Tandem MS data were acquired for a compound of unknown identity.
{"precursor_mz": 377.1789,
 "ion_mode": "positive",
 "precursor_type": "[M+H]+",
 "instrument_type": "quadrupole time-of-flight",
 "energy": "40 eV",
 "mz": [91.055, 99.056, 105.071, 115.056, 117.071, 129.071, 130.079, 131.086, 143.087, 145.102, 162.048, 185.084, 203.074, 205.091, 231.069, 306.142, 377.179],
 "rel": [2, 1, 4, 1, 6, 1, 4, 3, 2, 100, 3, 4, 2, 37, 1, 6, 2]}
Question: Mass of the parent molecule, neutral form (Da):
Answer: 376.1711
Question: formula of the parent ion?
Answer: C19H23F2N4O2+
Question: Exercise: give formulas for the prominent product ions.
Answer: 205.091 C7H11F2N4O+, 185.084 C7H10FN4O+, 130.079 C5H9FN3+
Question: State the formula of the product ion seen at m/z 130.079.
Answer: C5H9FN3+
Question: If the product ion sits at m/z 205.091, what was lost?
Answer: C12H12O
Question: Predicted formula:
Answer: C19H22F2N4O2
Question: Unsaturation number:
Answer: 10
Question: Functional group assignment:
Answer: amide, benzene ring
Question: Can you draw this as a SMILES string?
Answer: C1CCCc2ccc(CC(=O)N3CCn4c(nn(CC(F)F)c4=O)C3)cc21
